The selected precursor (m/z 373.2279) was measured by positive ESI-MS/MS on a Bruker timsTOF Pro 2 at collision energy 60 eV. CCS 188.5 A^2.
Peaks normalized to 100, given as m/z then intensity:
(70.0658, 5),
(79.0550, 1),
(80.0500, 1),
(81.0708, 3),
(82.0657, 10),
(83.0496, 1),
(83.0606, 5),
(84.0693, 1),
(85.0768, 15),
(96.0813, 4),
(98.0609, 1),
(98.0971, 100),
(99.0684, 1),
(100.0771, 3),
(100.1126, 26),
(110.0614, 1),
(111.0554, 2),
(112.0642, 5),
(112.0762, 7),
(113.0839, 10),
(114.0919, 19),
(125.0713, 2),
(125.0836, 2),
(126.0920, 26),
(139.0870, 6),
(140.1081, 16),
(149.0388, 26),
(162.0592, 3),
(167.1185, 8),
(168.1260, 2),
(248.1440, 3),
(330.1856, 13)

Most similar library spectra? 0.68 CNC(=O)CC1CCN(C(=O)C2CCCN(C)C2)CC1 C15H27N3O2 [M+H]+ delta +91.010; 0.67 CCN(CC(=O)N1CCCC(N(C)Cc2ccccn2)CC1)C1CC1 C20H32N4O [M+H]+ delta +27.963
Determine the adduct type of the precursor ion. [M+H]+
Molecular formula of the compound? C17H32N4O3S
Hydrogen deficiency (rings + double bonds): 4
Tentative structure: CC1NCCCC1C(=O)N1CCN(S(=O)(=O)N2CCCCCC2)CC1
